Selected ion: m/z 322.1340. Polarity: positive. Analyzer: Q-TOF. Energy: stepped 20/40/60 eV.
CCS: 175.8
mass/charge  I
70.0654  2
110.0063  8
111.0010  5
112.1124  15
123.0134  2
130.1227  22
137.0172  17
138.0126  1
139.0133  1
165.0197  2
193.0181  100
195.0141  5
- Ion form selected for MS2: [M+H]+
- Best-fit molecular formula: C14H19N5O2S
- Exercise: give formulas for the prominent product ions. 193.0181 C7H5N4OS+; 130.1227 C7H16NO+; 112.1124 C7H14N+
- Structure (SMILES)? c1(NC(=O)N2CCC(O)(CC)CC2)c[nH]nc1-c1nccs1
- Name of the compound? 4-ethyl-4-hydroxy-N-[3-(1,3-thiazol-2-yl)-1H-pyrazol-4-yl]piperidine-1-carboxamide
